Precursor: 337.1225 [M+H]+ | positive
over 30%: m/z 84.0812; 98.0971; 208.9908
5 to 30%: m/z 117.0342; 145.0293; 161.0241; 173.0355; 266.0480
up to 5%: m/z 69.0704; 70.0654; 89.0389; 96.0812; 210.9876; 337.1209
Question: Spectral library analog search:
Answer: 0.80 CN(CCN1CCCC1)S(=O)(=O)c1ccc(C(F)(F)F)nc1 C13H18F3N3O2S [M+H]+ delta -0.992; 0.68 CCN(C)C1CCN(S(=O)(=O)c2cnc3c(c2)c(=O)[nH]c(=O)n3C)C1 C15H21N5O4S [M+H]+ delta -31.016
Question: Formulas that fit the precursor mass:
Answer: C16H20N2O4S (+2.5 ppm), C12H24F3O3PS (+4.9 ppm), C16H21ClN4S (-6.9 ppm), C15H19F3O5 (-9.6 ppm); 79 CHNOPSFCl formulas within 10 ppm
Question: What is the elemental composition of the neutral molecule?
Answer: C16H20N2O4S
Question: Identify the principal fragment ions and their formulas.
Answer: 208.9908 C9H5O4S+, 98.0971 C6H12N+, 84.0812 C5H10N+
Question: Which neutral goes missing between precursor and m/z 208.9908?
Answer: C7H16N2
Question: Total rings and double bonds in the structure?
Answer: 8
Question: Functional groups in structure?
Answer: tertiary amine; sulfonamide; benzene ring; pyrrolidine
Question: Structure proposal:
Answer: C1CCN(CCN(C)S(=O)(=O)c2ccc3oc(=O)ccc3c2)C1
Question: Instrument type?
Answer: Bruker timsTOF Pro 2
Question: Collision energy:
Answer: 40 eV
Question: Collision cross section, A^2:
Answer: 179.3
